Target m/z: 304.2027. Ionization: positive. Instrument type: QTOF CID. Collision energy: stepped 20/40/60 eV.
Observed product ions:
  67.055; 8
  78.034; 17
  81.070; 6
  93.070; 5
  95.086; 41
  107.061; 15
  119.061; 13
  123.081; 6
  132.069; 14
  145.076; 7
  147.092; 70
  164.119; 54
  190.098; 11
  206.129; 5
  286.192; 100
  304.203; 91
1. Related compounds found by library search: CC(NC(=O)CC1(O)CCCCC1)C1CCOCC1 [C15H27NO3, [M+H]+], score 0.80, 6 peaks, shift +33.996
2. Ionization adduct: [M+H]+
3. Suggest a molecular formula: C17H25N3O2
4. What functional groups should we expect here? amide; alcohol; pyridine; pyrrolidine
5. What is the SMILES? O=C(CC1(O)CCCCC1)NC1CCN(c2ccccn2)C1
